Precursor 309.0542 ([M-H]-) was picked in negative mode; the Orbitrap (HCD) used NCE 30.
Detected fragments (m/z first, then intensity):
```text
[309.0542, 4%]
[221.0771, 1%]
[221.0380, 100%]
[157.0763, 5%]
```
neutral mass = 310.0623
formula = C13H14N2O5S
smiles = Cc1ccc(S(=O)(=O)NCC(O)C(=O)O)c2cccnc12
name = (2S)-2-hydroxy-3-(8-methylquinoline-5-sulfonamido)propanoic acid
